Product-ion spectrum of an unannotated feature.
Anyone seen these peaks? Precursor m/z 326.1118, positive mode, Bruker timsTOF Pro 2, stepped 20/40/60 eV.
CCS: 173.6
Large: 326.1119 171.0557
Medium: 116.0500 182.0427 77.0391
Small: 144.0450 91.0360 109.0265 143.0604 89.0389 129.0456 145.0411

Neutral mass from [M+H]+: 326.1118 - 1.0073 = 325.1045 Da.
Mass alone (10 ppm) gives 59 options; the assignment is C15H14F3N3O2, error +2.2 ppm, RDBE 9.
Going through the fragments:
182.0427 C6H7F3NO2+, loss of C9H8N2
171.0557 C10H7N2O+, loss of C5H8F3NO
144.0450 C6H7FNO2+, loss of C9H8F2N2
91.0360 C4H5F2+, loss of C11H10FN3O2
77.0391 C6H5+, loss of C9H10F3N3O2; phenyl
Fragment-to-structure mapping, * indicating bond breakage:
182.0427 *C(=O)N1CCC(O)(C(F)(F)F)C1
171.0557 *C(=O)c1cnn(-c2ccccc2)c1
77.0391 *c1ccccc1
Our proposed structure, O=C(c1cnn(-c2ccccc2)c1)N1CCC(O)(C(F)(F)F)C1, matches the formula C15H14F3N3O2.
